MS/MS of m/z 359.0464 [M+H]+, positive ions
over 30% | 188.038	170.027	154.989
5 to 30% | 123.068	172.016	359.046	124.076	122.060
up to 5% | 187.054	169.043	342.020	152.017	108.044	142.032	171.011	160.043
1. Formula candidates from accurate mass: C10H11ClF4N6S (+0.2 ppm), C14H15ClN2O5S (+0.3 ppm), C20H13ClF2S (-0.9 ppm), C9H10ClF3N6O4 (-3.6 ppm), C10H13F6O5P (-3.8 ppm); 82 CHNOPSFCl formulas within 5 ppm
2. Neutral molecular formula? C14H15ClN2O5S
3. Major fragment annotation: 188.038 C7H10NO3S+, 170.027 C7H8NO2S+, 154.989 C7H4ClO2+
4. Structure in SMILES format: NC(=O)C1CCS(=O)(=O)C12CN(C(=O)c1ccc(Cl)c(O)c1)C2
5. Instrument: Orbitrap ID-X
6. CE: NCE 15%
